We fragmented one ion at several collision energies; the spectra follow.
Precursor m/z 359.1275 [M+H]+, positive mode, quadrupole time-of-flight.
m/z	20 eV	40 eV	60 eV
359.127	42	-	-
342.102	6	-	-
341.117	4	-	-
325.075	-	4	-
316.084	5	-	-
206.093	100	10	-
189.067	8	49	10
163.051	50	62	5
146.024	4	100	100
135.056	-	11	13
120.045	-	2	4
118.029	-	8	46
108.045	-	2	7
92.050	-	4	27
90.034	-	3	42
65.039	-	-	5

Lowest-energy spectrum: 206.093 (C10H12N3O2+) on top. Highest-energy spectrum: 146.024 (C8H4NO2+) on top.
1. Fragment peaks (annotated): 206.093 C10H12N3O2+; 189.067 C10H9N2O2+; 163.051 C8H7N2O2+; 146.024 C8H4NO2+; 135.056 C7H7N2O+; 118.029 C7H4NO+; 92.050 C6H6N+; 90.034 C6H4N+
2. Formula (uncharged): C18H19ClN4O2
3. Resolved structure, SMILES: NC(=O)Nc1cccc(C(=O)N2CCNCC2c2cccc(Cl)c2)c1
